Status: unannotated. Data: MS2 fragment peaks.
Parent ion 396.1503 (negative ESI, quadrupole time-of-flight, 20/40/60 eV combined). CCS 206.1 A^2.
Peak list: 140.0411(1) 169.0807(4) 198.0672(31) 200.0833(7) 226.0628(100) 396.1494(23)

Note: [M-H]- assumed; M = 396.1503 + 1.0073 = 397.1576 Da.
Candidates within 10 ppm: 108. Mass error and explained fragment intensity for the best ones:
C21H29Cl2NO2 +0.1 ppm, 100%
C20H23N5O2S +0.8 ppm, 100%
C15H26F3N5S2 -1.5 ppm, 100%
The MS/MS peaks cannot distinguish C20H23N5O2S from C21H29Cl2NO2. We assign C20H23N5O2S (+0.8 ppm error, RDBE 12).
Product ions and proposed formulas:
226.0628 C12H8N3O2-, loss of C8H14N2S
200.0833 C11H10N3O-, loss of C9H12N2OS
198.0672 C11H8N3O-, loss of C9H14N2OS
169.0807 C8H13N2S-, loss of C12H9N3O2
Cleaved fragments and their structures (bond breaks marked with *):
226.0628 *C(=O)Cc1c(C)nc(-c2cccnc2)[nH]c1=O
200.0833 *Cc1c(C)nc(-c2cccnc2)[nH]c1=O
198.0672 *Cc1c(C)nc(-c2cccnc2)[nH]c1=O
169.0807 *Nc1nc(CCC)c(CC)s1
Identity: N-(5-ethyl-4-propyl-1,3-thiazol-2-yl)-2-[4-methyl-6-oxo-2-(pyridin-3-yl)-1,6-dihydropyrimidin-5-yl]acetamide, C20H23N5O2S, structure CCCc1nc(NC(=O)Cc2c(C)nc(-c3cccnc3)[nH]c2=O)sc1CC.
